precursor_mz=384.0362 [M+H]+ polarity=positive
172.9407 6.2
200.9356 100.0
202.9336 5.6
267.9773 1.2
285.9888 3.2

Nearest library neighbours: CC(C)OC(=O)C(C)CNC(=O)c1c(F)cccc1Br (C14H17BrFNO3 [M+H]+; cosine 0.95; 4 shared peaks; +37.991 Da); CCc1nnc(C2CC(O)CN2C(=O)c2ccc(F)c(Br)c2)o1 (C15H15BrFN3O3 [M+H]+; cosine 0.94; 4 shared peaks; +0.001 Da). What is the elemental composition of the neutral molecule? C15H15BrFN3O3. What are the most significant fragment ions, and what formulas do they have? 285.9888 C11H10BrFNO2+, 200.9356 C7H3BrFO+, 172.9407 C6H3BrF+. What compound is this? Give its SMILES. n1nc(C2CC(O)CN2C(=O)c2cc(F)cc(Br)c2)oc1CC. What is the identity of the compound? (3R,5R)-1-(3-bromo-5-fluorobenzoyl)-5-(5-ethyl-1,3,4-oxadiazol-2-yl)pyrrolidin-3-ol. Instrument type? Bruker timsTOF Pro 2. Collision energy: 40 eV. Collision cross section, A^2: 180.2.
